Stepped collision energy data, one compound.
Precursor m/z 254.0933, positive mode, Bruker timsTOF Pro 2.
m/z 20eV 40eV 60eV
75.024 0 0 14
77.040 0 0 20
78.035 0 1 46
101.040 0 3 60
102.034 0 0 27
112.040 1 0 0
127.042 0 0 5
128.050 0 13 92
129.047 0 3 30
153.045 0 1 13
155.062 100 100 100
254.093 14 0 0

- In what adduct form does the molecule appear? [M+H]+
- Neutral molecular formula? C14H11N3O2
- Top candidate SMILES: N#Cc1c(CN2C(=O)CCC2=O)cn2ccccc12
